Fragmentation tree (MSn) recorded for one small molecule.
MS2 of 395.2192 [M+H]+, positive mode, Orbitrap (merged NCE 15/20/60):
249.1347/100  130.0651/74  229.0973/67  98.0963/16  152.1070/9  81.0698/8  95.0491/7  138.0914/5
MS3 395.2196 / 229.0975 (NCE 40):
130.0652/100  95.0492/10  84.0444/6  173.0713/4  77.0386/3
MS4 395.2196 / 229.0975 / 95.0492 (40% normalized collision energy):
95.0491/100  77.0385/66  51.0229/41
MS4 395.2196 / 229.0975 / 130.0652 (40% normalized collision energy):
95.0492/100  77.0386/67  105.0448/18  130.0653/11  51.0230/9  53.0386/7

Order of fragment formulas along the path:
C21H27N6O2+, minus C8H14N4 gives C13H13N2O2+, minus C7H6N2O gives C6H7O+
C21H27N6O2+, minus C8H14N4 gives C13H13N2O2+, minus C4H5NO2 gives C9H8N+
Formula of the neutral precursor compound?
C21H26N6O2
What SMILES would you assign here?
O=C(CCC(=O)N1CCC(c2ccccc2)=N1)N1CCCC(Cn2ccnn2)C1
